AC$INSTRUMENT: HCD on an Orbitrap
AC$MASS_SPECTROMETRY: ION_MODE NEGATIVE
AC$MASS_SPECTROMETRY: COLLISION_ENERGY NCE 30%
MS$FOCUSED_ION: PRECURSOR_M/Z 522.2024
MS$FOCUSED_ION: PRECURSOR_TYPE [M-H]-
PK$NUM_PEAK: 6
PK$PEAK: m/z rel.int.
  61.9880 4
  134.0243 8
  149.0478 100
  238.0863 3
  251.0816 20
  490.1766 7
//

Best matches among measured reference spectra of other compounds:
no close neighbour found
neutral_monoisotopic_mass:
523.2107
Which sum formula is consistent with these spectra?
C31H29N3O5
Label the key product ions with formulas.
251.0816 C15H11N2O2-; 149.0478 C8H7NO2-; 134.0243 C7H4NO2-
Detected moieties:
amide; lactam; phenol; methoxy; aniline nitrogen; benzene ring
Best-matching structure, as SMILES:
COc1ccc(C2Nc3cccc(O)c3C(=O)N2Cc2ccccc2)cc1COc1ccc(NC(C)=O)cc1
